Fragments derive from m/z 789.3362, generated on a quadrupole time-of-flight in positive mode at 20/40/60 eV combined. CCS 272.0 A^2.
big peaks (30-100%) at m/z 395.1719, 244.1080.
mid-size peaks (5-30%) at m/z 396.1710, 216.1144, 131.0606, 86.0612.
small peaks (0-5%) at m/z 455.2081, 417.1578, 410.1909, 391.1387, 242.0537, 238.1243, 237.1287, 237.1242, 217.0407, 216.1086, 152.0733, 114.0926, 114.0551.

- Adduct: [2M+H]+
- What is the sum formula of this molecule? C21H22N4O4
- Formula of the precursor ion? C42H45N8O8+
- Main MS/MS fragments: 395.1719 C21H23N4O4+; 244.1080 C13H14N3O2+; 216.1144 C12H14N3O+; 131.0606 C8H7N2+; 114.0551 C5H8NO2+; 86.0612 C4H8NO+
- Sum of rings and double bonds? 13
- Tentative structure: CCN(CC(=O)Nc1ccc2c(c1)OCCO2)C(=O)CNc1ccc(C#N)cc1
- Best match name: 2-[(4-cyanophenyl)amino]-N-{[(2,3-dihydro-1,4-benzodioxin-6-yl)carbamoyl]methyl}-N-ethylacetamide
